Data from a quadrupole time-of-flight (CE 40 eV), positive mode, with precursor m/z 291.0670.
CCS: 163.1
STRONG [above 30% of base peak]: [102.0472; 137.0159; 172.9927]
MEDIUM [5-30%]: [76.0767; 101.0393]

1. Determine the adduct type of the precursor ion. [M+H]+
2. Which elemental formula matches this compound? C12H16Cl2N2O2
3. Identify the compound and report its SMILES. Clc1ccc(Cl)c(C(C)NC(=O)NCC(C)O)c1
